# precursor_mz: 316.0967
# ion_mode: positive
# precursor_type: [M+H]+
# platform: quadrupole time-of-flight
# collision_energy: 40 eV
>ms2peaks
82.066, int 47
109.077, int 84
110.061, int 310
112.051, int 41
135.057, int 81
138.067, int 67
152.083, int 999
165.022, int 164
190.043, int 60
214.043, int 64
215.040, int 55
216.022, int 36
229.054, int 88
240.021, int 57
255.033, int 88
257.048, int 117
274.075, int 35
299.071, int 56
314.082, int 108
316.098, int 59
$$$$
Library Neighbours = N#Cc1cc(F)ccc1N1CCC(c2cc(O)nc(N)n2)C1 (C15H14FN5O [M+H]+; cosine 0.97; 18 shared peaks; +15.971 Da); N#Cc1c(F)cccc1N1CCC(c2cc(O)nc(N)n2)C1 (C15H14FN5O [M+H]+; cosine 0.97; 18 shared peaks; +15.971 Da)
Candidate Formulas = C15H14ClN5O (+2.3 ppm), C13H13N7OS (-2.6 ppm), C11H20Cl2FN3O2 (-7.1 ppm), C12H14FN3O6 (+8.8 ppm); 56 CHNOPSFCl formulas within 10 ppm
Formula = C15H14ClN5O
Smiles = c1(O)cc(C2CCN(c3ccc(Cl)cc3C#N)C2)nc(N)n1
